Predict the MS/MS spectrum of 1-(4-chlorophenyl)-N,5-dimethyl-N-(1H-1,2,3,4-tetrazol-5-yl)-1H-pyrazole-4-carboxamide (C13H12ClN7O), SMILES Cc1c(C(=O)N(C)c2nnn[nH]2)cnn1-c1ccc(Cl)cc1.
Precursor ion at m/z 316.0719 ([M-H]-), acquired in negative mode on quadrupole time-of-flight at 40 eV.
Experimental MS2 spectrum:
122.0255 (8), 126.0115 (67), 150.0114 (23), 162.9842 (8), 189.0247 (8), 191.0383 (100, C10H8ClN2-), 216.0361 (4), 259.0396 (10)
Collision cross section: 178.0
